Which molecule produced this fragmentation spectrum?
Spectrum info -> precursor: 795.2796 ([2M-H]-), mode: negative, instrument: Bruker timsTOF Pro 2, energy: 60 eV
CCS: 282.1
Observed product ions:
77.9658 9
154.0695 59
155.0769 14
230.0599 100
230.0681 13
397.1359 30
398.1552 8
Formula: C17H26N4O3S2
Groups: sulfonamide, pyrazole, thiazole
Smiles: CC(C)(C)c1csc(CCNS(=O)(=O)c2cnn(C3CCOCC3)c2)n1
